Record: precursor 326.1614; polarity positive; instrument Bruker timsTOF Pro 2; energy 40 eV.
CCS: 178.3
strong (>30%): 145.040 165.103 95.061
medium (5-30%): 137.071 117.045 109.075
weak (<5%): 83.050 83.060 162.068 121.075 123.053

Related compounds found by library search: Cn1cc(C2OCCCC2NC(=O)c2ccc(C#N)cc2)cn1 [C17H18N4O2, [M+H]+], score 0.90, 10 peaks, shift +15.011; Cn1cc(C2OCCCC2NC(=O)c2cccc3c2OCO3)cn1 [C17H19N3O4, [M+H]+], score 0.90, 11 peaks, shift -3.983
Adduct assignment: [M+H]+
Anyone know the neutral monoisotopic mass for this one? 325.1539
Formula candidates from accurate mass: C17H19N5O2 (+0.8 ppm), C16H24ClN3O2 (-4.9 ppm), C11H24ClN5O4 (+7.5 ppm), C17H24FNO2S (+9.1 ppm); 30 CHNOPSFCl formulas within 10 ppm
What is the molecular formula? C17H19N5O2
Resolved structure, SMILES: Cn1cc(C2OCCCC2NC(=O)c2cccc3[nH]cnc23)cn1
Best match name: N-[(2R,3S)-2-(1-methyl-1H-pyrazol-4-yl)oxan-3-yl]-1H-1,3-benzodiazole-4-carboxamide
